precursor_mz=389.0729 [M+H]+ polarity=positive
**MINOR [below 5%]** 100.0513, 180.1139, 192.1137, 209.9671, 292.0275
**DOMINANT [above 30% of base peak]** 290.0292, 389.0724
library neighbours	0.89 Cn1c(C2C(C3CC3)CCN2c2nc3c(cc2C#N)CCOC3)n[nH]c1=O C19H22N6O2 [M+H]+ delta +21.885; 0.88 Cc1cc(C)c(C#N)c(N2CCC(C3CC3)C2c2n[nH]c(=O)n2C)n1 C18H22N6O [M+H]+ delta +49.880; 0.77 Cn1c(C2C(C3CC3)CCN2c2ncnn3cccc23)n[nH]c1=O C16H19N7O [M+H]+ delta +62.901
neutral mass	388.0647
formula	C16H17BrN6O
fragments	290.0292 C13H13BrN3+, 192.1137 C10H14N3O+, 180.1139 C9H14N3O+, 100.0513 C3H6N3O+
groups	nitrile, pyridine, pyrrolidine, aryl bromide
smiles	Cn1c(C2C(C3CC3)CCN2c2ncc(Br)cc2C#N)n[nH]c1=O
instrument	Bruker timsTOF Pro 2
collision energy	20 eV
ccs	183.0
